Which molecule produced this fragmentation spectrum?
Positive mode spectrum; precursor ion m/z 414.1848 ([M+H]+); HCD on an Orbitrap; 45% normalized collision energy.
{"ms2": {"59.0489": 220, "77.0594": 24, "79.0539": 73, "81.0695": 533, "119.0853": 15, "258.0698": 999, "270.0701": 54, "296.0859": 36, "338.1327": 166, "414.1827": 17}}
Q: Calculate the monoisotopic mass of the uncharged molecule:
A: 413.1773
Q: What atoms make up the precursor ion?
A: C22H28N3O3S+
Q: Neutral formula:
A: C22H27N3O3S
Q: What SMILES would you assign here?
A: COCCOC1CCC(Nc2cc(=O)n(C)c3ccc(-c4cncs4)cc23)CC1
Q: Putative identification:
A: CD38 inhibitor 1
